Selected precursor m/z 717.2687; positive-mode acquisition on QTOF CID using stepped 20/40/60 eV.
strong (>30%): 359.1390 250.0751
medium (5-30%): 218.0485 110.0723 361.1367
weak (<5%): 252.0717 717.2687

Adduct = [2M+H]+
Neutral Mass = 358.1309
Formula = C17H19ClN6O
Precursor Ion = C34H39Cl2N12O2+
Groups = methoxy; nitrile; pyridine; pyrrolidine; aryl chloride
Smiles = COC1CC(c2nnc3n2CCC3)N(c2ncc(Cl)c(C)c2C#N)C1
